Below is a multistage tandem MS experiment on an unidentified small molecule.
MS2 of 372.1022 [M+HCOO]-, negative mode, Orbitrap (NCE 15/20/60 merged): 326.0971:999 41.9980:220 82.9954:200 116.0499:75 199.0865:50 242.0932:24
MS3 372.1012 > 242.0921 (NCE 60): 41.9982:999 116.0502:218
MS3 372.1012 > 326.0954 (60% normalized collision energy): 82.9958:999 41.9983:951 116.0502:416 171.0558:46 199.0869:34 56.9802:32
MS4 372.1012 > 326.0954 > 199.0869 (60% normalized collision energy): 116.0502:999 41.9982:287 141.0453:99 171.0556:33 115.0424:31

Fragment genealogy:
C18H18N3O4S- -(C5H6O2S)-> C13H12N3O2-
C18H18N3O4S- -(CH2O2)-> C17H16N3O2S- -(C5H5NOS)-> C12H11N2O-
Formula	C17H17N3O2S
Class	Indolecarboxylic acids and derivatives
Smiles	O=C(NCCCNC(=O)c1cccs1)c1cc2ccccc2[nH]1
